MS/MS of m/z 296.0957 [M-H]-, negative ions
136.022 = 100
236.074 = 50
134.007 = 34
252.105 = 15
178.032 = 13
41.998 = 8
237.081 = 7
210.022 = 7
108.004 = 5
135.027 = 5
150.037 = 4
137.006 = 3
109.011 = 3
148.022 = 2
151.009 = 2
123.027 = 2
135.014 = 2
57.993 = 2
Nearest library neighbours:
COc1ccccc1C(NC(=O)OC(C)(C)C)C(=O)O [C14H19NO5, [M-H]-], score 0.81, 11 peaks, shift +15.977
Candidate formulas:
C17H16ClN3 (-1.0 ppm), C14H19NO4S (-1.7 ppm), C11H17F2NO6 (+2.0 ppm), C15H20FNS2 (+2.9 ppm); 13 CHNOPSFCl formulas within 5 ppm
Molecular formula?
C14H19NO4S
Fragment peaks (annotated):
252.105 C13H18NO2S-; 236.074 C12H14NO2S-; 178.032 C9H8NOS-; 136.022 C7H6NS-; 134.007 C7H4NS-
Output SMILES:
CSc1ccc(C(NC(=O)OC(C)(C)C)C(=O)O)cc1
Instrument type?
Orbitrap ID-X, MSn scans merged into one pseudo-MS2
Which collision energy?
merged NCE 15/20/40/60
